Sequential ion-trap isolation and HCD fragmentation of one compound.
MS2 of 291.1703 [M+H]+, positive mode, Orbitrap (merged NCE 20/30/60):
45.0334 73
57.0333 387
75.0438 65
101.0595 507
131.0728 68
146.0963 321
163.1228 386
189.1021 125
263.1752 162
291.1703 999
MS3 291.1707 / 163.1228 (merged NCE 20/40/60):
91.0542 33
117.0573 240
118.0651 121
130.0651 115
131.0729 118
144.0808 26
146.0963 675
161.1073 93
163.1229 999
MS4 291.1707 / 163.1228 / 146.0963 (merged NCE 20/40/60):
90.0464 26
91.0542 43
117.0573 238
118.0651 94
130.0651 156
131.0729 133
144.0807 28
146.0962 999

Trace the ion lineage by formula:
C16H23N2O3+, minus C6H8O3 gives C10H15N2+, minus H3N gives C10H12N+
1. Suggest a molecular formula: C16H22N2O3
2. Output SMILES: C1CC(c2ccccn2)CCN1C(=O)C1OCCOC1C
3. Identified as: rac-2-{1-[(2R,3R)-3-methyl-1,4-dioxane-2-carbonyl]piperidin-4-yl}pyridine
